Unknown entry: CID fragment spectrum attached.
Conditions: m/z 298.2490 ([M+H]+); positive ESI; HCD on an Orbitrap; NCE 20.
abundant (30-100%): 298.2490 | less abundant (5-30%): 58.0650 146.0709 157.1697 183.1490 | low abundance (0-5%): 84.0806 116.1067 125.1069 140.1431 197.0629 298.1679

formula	C16H31N3O2
smiles	CC1(C)CC(NC(=O)NC2(C)CCCOC2)CC(C)(C)N1
